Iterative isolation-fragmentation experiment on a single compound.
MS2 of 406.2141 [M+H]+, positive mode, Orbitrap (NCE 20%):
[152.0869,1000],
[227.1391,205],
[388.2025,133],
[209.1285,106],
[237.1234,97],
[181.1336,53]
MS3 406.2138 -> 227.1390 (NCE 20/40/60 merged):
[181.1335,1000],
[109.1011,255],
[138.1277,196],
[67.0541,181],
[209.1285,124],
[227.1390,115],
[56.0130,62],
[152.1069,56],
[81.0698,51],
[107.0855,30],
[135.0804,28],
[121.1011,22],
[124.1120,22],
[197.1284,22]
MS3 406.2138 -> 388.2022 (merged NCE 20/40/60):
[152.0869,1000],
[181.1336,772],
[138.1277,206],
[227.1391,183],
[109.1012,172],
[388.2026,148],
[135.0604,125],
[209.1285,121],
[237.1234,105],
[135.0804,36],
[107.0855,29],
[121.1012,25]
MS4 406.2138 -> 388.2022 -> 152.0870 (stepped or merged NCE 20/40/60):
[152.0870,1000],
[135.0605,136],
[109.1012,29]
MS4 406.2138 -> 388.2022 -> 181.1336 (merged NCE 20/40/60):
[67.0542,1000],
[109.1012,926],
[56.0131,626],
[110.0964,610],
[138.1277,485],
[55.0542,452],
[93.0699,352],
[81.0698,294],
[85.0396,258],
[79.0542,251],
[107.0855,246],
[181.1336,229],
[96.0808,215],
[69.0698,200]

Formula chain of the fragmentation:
C21H29FN3O4+ -(H2O)-> C21H27FN3O3+ -(C12H16N2O3)-> C9H11FN+
C21H29FN3O4+ -(H2O)-> C21H27FN3O3+ -(C11H10FNO2)-> C10H17N2O+
Formula: C21H28FN3O4
Smiles: CC1CC(C)CC2(C1)NC(=O)N(CC(=O)NC(C)C(O)c1ccc(F)cc1)C2=O
